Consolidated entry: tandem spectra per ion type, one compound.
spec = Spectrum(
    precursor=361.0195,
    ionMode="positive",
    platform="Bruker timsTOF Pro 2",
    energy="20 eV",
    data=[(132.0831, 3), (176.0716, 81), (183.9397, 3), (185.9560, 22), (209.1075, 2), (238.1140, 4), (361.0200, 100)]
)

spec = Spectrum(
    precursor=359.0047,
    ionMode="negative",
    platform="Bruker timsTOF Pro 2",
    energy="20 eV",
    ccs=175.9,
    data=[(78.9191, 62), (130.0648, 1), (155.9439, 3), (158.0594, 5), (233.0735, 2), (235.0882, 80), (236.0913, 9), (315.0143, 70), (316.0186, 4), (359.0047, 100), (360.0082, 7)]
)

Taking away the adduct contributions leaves 360.0122 from 361.0195 as [M+H]+; 360.0120 from 359.0047 as [M-H]-.
1. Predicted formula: C16H13BrN2O3
2. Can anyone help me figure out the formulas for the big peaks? from the [M-H]- precursor, 315.0143 C15H12BrN2O-; 235.0882 C15H11N2O-; 78.9191 Br-
3. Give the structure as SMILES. O=C(O)C1Cc2ccccc2CN1C(=O)c1cncc(Br)c1
